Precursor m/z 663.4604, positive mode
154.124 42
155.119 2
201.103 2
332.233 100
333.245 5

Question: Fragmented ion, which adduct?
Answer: [2M+H]+
Question: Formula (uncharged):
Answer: C19H29N3O2
Question: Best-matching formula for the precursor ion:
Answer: C38H59N6O4+
Question: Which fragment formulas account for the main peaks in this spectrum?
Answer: 332.233 C19H30N3O2+; 154.124 C9H16NO+
Question: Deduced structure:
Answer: CN(C)Cc1cccc(NC(=O)C2COCCN2CC2CCC2)c1
Question: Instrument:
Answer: Bruker timsTOF Pro 2
Question: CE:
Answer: stepped 20/40/60 eV
Question: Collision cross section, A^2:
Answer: 264.1
